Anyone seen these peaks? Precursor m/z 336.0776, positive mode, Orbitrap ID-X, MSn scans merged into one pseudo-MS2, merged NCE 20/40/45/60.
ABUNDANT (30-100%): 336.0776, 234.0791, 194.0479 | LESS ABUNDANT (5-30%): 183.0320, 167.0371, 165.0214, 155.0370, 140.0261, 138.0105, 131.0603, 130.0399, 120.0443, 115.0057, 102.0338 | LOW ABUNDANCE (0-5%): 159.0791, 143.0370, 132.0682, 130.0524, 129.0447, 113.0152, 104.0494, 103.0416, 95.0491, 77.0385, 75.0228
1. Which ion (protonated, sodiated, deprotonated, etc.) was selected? [M+H]+
2. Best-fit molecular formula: C15H15Cl2N5
3. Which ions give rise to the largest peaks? 234.0791 C12H13ClN3+; 194.0479 C9H9ClN3+; 155.0370 C7H8ClN2+; 138.0105 C7H5ClN+; 130.0399 C7H4N3+
4. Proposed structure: C1C(Cn2cc(Cl)cn2)CN1c1nc(C)c(Cl)c(C)c1C#N
